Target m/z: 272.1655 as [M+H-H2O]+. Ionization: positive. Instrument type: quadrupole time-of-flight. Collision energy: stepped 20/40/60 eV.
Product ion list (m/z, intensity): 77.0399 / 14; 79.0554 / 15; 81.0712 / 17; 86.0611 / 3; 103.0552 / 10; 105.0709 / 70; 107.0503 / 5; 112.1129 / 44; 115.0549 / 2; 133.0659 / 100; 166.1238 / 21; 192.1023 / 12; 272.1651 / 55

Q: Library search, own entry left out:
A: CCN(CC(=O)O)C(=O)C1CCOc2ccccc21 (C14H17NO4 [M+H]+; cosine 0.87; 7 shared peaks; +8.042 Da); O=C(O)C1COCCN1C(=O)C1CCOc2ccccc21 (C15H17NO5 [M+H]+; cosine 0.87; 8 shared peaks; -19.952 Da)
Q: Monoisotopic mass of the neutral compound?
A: 289.1678
Q: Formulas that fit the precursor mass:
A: C14H24FNO4 (-0.5 ppm), C10H23N7OS (+1.1 ppm), C17H23NO3 (+3.4 ppm), C15H25F2NS (+4.2 ppm), C15H20FN5 (-5.1 ppm); 12 CHNOPSFCl formulas within 10 ppm
Q: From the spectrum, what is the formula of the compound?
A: C17H23NO3
Q: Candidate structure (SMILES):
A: CN(CC1(O)CCCC1)C(=O)C1CCc2ccccc2O1
